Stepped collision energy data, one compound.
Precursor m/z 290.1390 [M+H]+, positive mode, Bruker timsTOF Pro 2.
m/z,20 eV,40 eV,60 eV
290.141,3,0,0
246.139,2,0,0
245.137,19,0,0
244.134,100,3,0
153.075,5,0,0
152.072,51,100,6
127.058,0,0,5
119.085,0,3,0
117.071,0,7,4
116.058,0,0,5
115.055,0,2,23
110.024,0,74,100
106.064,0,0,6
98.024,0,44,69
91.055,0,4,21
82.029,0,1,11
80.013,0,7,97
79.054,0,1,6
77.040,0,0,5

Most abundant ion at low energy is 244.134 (C15H18NO2+); at high energy it is 110.024 (C5H4NO2+).
formula: C16H19NO4
smiles: CC(C)C(C(=O)O)N1C(=O)C2C3C=CC(C4CC34)C2C1=O
name: 2-{3,5-dioxo-4-azatetracyclo[5.3.2.0^{2,6}.0^{8,10}]dodec-11-en-4-yl}-3-methylbutanoic acid
